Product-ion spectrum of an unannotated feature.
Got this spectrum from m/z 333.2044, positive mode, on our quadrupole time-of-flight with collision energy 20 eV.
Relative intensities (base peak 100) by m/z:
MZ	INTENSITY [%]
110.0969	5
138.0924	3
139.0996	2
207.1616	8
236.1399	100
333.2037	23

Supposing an [M+H]+ ion, M works out to 333.2044 - 1.0073 = 332.1971 Da.
Accurate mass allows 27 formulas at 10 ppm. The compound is C16H24N6O2 (+3.2 ppm, 8 rings plus double bonds).
Key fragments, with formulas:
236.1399 C12H18N3O2+, loss of C4H7N3
207.1616 C11H19N4+, loss of C5H6N2O2
110.0969 C7H12N+, loss of C9H13N5O2
Substructures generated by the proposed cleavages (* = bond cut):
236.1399 *CC1CCCCN1CC(=O)Nc1cc(C)no1
207.1616 *CN1CCCCC1Cn1nc(C)nc1C
110.0969 *CC1CCCCN1C*
The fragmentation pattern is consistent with C1(Cn2nc(C)nc2C)CCCCN1CC(=O)Nc1cc(C)no1, formula C16H24N6O2.
